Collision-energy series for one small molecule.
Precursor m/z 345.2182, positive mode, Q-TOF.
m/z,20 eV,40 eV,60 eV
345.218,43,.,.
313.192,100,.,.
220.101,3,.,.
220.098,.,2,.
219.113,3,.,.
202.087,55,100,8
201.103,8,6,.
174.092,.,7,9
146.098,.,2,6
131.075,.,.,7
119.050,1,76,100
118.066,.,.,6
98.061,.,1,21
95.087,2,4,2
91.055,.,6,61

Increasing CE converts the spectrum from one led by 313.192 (C19H25N2O2+) to one led by 119.050 (C8H7O+).
Adduct	[M+H]+
Fragments	313.192 C19H25N2O2+, 202.087 C12H12NO2+, 119.050 C8H7O+, 98.061 C5H8NO+, 91.055 C7H7+
Formula	C20H28N2O3
Smiles	COCCC1(CNC(=O)c2cccc(CN3CCCC3=O)c2)CCC1
